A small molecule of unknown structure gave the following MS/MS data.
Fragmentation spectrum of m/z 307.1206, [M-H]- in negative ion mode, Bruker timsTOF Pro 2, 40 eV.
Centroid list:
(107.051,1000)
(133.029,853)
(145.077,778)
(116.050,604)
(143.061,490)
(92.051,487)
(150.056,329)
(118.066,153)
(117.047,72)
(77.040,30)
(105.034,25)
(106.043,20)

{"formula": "C17H16N4O2", "smiles": "c1c(CNC(=O)Cc2ccccc2O)nnn1-c1ccccc1"}
